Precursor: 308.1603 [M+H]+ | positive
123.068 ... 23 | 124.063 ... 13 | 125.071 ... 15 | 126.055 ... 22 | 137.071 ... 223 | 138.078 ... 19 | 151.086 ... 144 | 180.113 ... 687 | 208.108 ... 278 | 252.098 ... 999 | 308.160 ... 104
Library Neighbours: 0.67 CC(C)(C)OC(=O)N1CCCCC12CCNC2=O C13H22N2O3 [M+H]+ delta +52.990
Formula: C15H21N3O4
Fragments: 252.098 C11H14N3O4+; 208.108 C10H14N3O2+; 180.113 C9H14N3O+; 151.086 C8H11N2O+; 137.071 C7H9N2O+
Smiles: COc1cc(N2CCN(C(=O)OC(C)(C)C)CC2=O)ccn1
Instrument: Orbitrap ID-X
Collision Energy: NCE 20/30/60 merged
